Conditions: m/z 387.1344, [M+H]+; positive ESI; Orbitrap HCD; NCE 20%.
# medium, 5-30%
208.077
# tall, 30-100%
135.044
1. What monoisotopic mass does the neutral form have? 386.1278
2. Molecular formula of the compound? C20H19FN2O5
3. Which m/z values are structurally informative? 135.044 = methylenedioxybenzyl or methoxybenzoyl
4. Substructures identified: amide, methoxy, carbamate, benzene ring, aryl fluoride
5. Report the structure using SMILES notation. COC(=O)N1CCc2ccc(F)cc2C1C(=O)NCc1ccc2c(c1)OCO2
